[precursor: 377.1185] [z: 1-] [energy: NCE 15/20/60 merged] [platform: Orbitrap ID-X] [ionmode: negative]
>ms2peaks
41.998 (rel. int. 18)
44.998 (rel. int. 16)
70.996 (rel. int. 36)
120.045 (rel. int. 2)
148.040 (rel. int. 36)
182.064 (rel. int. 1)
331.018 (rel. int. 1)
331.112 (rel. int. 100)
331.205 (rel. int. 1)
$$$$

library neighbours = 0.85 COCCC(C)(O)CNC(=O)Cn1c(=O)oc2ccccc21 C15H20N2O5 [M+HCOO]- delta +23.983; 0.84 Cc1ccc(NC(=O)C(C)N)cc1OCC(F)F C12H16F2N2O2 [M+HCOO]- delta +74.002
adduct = [M+HCOO]-
neutral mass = 332.1195
formula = C17H20N2O3S
fragments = 331.112 C17H19N2O3S-, 148.040 C8H6NO2-, 41.998 CNO-
diagnostic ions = 41.998 = cyanate
smiles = Cc1nc(C2CCCOC2)sc1C(=O)NCc1cccc(O)c1
name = N-[(3-hydroxyphenyl)methyl]-4-methyl-2-(oxan-3-yl)-1,3-thiazole-5-carboxamide
